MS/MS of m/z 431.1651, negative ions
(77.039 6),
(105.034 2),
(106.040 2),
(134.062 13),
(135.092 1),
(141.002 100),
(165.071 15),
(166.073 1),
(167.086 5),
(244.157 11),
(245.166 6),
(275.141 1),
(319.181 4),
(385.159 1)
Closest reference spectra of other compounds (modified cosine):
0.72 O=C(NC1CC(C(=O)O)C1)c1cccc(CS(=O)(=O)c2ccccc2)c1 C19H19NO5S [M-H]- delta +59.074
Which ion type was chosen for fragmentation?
[M+HCOO]-
Candidate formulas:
C21H26N2O3S (+1.3 ppm), C13H22N8O6 (+1.7 ppm), C16H24ClFN6O2 (+9.2 ppm); 101 CHNOPSFCl formulas within 10 ppm
Composition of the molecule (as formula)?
C21H26N2O3S
Annotated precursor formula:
C22H27N2O5S-
Assigned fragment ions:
245.166 C15H21N2O-; 141.002 C6H5O2S-; 134.062 C8H8NO-
Compound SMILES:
NCC1CCC(NC(=O)c2cccc(CS(=O)(=O)c3ccccc3)c2)CC1
Instrument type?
Bruker timsTOF Pro 2
Which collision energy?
60 eV
Collision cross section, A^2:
201.2
